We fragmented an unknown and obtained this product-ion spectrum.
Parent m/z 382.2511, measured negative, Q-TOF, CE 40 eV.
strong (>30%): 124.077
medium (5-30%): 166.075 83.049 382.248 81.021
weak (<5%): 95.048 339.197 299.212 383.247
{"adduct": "[M-H]-", "formula": "C23H33N3O2", "groups": "amide, tertiary amine, benzene ring, piperidine", "smiles": "Cc1noc(C(C)C)c1C(=O)NCc1ccc(CN2CC(C)CC(C)C2)cc1"}
